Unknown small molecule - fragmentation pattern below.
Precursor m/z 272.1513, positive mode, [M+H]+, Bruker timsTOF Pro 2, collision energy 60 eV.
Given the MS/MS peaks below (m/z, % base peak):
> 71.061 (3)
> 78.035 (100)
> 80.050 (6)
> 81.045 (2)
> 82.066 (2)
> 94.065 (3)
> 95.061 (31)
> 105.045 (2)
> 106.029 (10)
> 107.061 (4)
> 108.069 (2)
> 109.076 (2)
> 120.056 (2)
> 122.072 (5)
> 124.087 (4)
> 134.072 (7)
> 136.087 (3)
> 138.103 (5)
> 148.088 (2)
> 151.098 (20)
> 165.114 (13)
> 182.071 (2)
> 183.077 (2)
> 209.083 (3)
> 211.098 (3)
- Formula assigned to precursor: C14H18N5O+
- For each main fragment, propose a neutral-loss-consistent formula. 165.114 C8H13N4+; 151.098 C7H11N4+; 134.072 C7H8N3+; 122.072 C6H8N3+; 106.029 C6H4NO+; 95.061 C5H7N2+; 80.050 C5H6N+; 78.035 C5H4N+
- Note: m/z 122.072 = C6H8N3+
- Top-ranked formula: C14H17N5O
- Structure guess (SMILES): Cc1cc(CNC(=O)c2cccnc2)nc(N(C)C)n1
